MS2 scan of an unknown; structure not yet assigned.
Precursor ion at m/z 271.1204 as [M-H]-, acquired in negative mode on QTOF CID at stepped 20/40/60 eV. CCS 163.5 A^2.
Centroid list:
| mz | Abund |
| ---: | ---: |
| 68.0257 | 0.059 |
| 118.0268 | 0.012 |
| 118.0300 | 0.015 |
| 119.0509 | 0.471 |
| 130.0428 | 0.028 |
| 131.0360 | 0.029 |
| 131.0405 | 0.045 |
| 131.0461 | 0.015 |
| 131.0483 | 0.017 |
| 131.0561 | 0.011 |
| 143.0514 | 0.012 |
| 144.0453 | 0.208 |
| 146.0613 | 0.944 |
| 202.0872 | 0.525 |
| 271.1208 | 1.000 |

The [M-H]- assignment implies a neutral mass of 271.1204 + 1.0073 = 272.1277 Da.
Formula: C14H16N4O2, +1.3 ppm, RDBE 9 (one of 21 candidates at 10 ppm).
Interpretation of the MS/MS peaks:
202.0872 C12H12NO2-, loss of C2H3N3
146.0613 C9H8NO-, loss of C5H7N3O
144.0453 C9H6NO-, loss of C5H9N3O
119.0509 C8H7O-, loss of C6H8N4O
68.0257 C2H2N3-, loss of C12H13NO2
Substructure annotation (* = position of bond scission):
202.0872 *CCC(=O)N1CCc2ccc(O)cc2C1
146.0613 *N1CCc2ccc(O)cc2C1
68.0257 *n1ccnn1
Correct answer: O=C(CCn1ccnn1)N1CCc2ccc(O)cc2C1 with formula C14H16N4O2
